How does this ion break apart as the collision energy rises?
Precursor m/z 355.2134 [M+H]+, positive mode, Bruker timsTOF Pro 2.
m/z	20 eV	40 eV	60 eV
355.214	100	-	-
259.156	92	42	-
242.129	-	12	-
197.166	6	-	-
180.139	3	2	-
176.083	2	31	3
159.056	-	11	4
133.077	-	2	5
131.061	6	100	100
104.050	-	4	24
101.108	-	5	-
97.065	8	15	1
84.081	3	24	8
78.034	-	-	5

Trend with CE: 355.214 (C20H27N4O2+) dominant early, 131.061 (C8H7N2+) dominant late.
Question: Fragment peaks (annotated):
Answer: 259.156 C14H19N4O+; 242.129 C14H16N3O+; 176.083 C9H10N3O+; 159.056 C9H7N2O+; 131.061 C8H7N2+; 104.050 C7H6N+; 97.065 C6H9O+; 84.081 C5H10N+
Question: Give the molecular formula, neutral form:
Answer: C20H26N4O2
Question: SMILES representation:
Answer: O=C(Cc1cnn2ccccc12)NC1CCN(C(=O)C2CC2CC)CC1
Question: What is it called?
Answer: rac-N-{1-[(1R,2R)-2-ethylcyclopropanecarbonyl]piperidin-4-yl}-2-{pyrazolo[1,5-a]pyridin-3-yl}acetamide
